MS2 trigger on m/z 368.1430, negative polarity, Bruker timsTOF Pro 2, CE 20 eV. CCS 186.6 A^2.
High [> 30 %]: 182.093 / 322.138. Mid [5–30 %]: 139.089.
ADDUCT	[M+HCOO]-
FORMULA	C16H19F2N3O2
SMILES	O=C(NC1CN(C(=O)NCCc2cc(F)ccc2F)C1)C1CC1
